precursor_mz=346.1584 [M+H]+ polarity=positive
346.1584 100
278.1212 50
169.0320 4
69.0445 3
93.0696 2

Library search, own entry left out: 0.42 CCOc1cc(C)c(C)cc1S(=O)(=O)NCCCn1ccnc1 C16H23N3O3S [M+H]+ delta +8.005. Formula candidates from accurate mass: C18H23N3O2S (+0.1 ppm), C16H25FNO4P (+1.7 ppm), C12H26Cl2FN5O (+3.7 ppm), C15H21F6NO (-4.7 ppm), C9H24ClN7O5 (-4.7 ppm); 29 CHNOPSFCl formulas within 5 ppm. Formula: C18H23N3O2S. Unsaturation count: 9. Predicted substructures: sulfonamide; benzene ring; piperidine; pyrrolidine; imidazole. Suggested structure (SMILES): Cc1ccc(S(=O)(=O)N2C3CCC2CC(n2ccnc2)C3)c(C)c1. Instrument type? Orbitrap ID-X. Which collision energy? NCE 20.
